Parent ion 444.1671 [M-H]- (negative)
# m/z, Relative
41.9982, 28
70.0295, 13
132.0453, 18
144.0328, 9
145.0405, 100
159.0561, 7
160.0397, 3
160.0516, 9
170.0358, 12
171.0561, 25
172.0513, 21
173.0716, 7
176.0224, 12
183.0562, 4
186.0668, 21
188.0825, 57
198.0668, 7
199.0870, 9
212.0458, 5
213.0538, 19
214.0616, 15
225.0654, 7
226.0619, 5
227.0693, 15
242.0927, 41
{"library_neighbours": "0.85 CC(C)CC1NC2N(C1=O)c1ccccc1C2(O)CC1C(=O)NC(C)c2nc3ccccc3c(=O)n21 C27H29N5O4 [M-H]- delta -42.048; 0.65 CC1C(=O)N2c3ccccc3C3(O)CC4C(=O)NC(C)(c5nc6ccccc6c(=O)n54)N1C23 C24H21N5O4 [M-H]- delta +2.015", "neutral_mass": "445.1750", "formula": "C24H23N5O4", "fragments": "242.0927 C13H12N3O2-, 188.0825 C10H10N3O-, 145.0405 C8H5N2O-", "class": "Diazanaphthalenes / Benzodiazines", "name": "Fumiquinazoline a", "smiles": "CC1NC2N(C1=O)c1ccccc1C2(O)CC1C(=O)NC(C)c2nc3ccccc3c(=O)n21", "reported_from": "Aspergillus fumigatus", "instrument": "Orbitrap ID-X", "collision_energy": "NCE 60%"}
